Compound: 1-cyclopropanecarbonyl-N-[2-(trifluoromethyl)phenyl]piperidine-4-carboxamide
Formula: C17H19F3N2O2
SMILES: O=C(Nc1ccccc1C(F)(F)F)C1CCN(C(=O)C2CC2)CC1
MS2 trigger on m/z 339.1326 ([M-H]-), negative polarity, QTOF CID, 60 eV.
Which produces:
# INTENSE (above 30% of base peak)
120.025, 140.031, 160.039
# MODERATE (5-30%)
84.045, 100.019
# FAINT (below 5%)
100.021, 110.060, 161.023
Collision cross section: 178.0
